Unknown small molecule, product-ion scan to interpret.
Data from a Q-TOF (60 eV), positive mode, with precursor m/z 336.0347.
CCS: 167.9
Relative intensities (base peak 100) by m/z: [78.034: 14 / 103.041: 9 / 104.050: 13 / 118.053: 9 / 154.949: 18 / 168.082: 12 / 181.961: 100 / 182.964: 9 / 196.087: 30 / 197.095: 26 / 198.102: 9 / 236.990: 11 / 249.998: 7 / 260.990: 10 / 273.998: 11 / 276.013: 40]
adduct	[M+H]+
formula	C14H14BrN3O2
smiles	COC(=O)C1CCc2nnc(-c3cccc(Br)c3)n2C1
